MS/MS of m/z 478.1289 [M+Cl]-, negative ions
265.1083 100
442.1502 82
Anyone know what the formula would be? C24H21N5O4
Proposed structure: Cc1cc(C)n(-c2nc(-c3ccccc3)cc(=O)n2CC(=O)Nc2ccc3c(c2)OCO3)n1
Instrument: Orbitrap ID-X
CE: 15% (normalized)
